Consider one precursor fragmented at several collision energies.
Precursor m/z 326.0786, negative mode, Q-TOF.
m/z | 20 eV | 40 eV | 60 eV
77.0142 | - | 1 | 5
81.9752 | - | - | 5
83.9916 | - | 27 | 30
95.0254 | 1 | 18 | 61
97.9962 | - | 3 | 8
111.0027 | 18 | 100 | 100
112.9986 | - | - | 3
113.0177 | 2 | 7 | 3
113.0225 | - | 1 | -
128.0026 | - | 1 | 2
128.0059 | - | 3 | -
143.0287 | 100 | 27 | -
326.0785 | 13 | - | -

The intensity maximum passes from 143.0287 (C5H7N2OS-) at low energy to 111.0027 (C4H3N2S-) at high energy.
Ion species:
[M-H]-
From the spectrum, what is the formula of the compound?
C14H15F2N3O2S
State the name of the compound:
1-[2-(2,5-difluorophenyl)ethyl]-3-[4-(methoxymethyl)-1,3-thiazol-2-yl]urea
Tentative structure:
COCc1csc(NC(=O)NCCc2cc(F)ccc2F)n1
